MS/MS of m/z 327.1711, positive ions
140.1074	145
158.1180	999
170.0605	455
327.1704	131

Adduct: [M+H]+
Formula: C19H22N2O3
Precursor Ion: C19H23N2O3+
Fragments: 170.0605 C11H8NO+, 158.1180 C8H16NO2+, 140.1074 C8H14NO+
Smiles: c1ccccc1-c1ccc(C(=O)N2CCCCC2CCC(=O)O)[nH]1
Name: 3-[1-(5-phenyl-1H-pyrrole-2-carbonyl)piperidin-2-yl]propanoic acid
Instrument: Bruker timsTOF Pro 2
Collision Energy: 20 eV
Ccs: 180.8
